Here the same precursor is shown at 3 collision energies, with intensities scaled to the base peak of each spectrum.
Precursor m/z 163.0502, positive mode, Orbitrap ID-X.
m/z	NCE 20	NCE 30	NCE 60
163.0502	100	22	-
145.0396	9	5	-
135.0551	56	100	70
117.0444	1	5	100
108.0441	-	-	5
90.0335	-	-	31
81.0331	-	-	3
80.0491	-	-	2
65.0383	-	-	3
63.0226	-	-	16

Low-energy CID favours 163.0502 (C8H7N2O2+), whereas high-energy CID favours 117.0444 (C7H5N2+).
{"adduct": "[M+H]+", "fragments": "135.0551 C7H7N2O+; 117.0444 C7H5N2+", "formula": "C8H6N2O2", "smiles": "O=C(O)c1ccc2cc[nH]c2n1"}
